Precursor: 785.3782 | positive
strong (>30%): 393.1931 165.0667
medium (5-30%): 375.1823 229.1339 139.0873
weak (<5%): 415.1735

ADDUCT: [2M+H]+
FORMULA: C22H24N4O3
PRECURSOR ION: C44H49N8O6+
FRAGMENTS: 393.1931 C22H25N4O3+; 375.1823 C22H23N4O2+; 229.1339 C14H17N2O+; 165.0667 C8H9N2O2+; 139.0873 C7H11N2O+
GROUPS: amide, benzene ring, pyridine, pyrazole
SMILES: CCn1ccc(=O)c(NC(=O)C2CCOC2c2cnn(Cc3ccccc3)c2)c1
NAME: (2S,3S)-2-(1-benzyl-1H-pyrazol-4-yl)-N-(1-ethyl-4-oxo-1,4-dihydropyridin-3-yl)oxolane-3-carboxamide
INSTRUMENT: Bruker timsTOF Pro 2
COLLISION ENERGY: 40 eV
CCS: 279.4
